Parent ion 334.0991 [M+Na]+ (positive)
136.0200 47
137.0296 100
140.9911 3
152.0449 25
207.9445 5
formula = C17H17N3OS
rdbe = 11
smiles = CSc1ccccc1NCc1noc(Cc2ccccc2)n1
instrument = Bruker timsTOF Pro 2
collision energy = 40 eV
ccs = 168.9
